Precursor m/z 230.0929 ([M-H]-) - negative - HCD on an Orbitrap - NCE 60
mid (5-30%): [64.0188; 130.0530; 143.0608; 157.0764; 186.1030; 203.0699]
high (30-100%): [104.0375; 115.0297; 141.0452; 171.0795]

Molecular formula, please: C12H13N3O2. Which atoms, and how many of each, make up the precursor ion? C12H12N3O2-. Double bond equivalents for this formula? 8. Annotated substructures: carboxylic acid; pyridine; pyrazole. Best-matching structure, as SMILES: Cc1nn(C)c2nc(C3CC3)cc(C(=O)O)c12.
